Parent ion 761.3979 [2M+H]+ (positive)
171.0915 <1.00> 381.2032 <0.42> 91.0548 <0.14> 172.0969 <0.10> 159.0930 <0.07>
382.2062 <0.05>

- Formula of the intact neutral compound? C20H24N6O2
- Diagnostic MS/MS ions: 91.0548 = benzyl/tropylium
- Putative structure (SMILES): Cc1noc(C2CCCN(C(=O)NCc3cnn(Cc4ccccc4)c3)C2)n1
- Instrument: Bruker timsTOF Pro 2
- Which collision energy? 20/40/60 eV combined
- Collision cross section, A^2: 266.1
